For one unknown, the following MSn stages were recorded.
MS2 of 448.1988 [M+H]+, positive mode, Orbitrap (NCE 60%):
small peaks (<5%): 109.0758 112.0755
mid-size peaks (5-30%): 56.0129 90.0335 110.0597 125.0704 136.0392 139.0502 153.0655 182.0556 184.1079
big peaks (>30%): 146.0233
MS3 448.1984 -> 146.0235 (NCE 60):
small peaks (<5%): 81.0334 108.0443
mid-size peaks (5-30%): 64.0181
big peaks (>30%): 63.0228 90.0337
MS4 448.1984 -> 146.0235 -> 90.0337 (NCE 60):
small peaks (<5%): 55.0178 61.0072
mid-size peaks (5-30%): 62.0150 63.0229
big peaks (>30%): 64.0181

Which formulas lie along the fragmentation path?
C24H26N5O4+ -(C16H22N4O2)-> C8H4NO2+ -(C2O2)-> C6H4N+
Determine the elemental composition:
C24H25N5O4
Structure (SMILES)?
CN1C(=O)NC2(CCN(C(=O)Nc3cccc(C(=O)N4CCc5ccccc54)c3)CC2)C1=O
